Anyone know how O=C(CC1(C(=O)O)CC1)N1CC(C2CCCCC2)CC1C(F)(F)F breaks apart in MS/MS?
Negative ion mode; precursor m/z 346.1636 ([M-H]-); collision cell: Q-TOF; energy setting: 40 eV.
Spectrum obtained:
STRONG: [81.035; 125.025 [C6H5O3-]; 200.125 [C11H16F2N-]]
MEDIUM: [160.113 [C11H14N-]; 180.120 [C11H15FN-]; 206.155 [C13H20NO-]; 242.156; 286.145 [C17H20NO3-]]
CCS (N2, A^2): 173.7
